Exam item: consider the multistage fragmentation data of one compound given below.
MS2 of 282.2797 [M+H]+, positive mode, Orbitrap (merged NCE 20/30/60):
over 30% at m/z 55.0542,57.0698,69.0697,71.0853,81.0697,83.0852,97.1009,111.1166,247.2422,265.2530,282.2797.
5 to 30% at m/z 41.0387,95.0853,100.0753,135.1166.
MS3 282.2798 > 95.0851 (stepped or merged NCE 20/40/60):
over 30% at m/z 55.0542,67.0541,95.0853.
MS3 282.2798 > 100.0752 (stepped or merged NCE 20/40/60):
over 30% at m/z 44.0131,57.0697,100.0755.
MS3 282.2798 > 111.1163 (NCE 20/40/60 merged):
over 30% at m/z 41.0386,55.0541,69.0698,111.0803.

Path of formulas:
C18H36NO+ -(C11H25NO)-> C7H11+
C18H36NO+ -(C13H26)-> C5H10NO+
C18H36NO+ -(C10H21NO)-> C8H15+
{"formula": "C18H35NO", "class": "Lipids and lipid-like molecules > Fatty Acyls", "name": "Oleamide", "smiles": "CCCCCCCCC=CCCCCCCCC(N)=O"}
